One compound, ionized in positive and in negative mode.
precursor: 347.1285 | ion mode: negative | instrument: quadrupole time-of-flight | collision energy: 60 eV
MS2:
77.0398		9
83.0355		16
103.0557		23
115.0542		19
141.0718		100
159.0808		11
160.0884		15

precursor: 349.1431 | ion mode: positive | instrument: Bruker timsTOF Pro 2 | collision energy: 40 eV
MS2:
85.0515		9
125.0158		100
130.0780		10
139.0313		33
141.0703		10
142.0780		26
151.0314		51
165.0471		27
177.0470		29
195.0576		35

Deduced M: 348.1358 from 347.1285 as [M-H]-; 348.1358 from 349.1431 as [M+H]+.
1. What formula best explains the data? C17H21ClN4O2
2. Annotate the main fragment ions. from the [M+H]+ precursor, 195.0576 C11H12ClO+; 177.0470 C11H10Cl+; 151.0314 C9H8Cl+; 139.0313 C8H8Cl+; 125.0158 C7H6Cl+
3. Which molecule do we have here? 4-(2-chlorophenyl)-N-[1-(propan-2-yl)-1H-1,2,4-triazol-5-yl]oxane-4-carboxamide
4. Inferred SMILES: CC(C)n1ncnc1NC(=O)C1(c2ccccc2Cl)CCOCC1
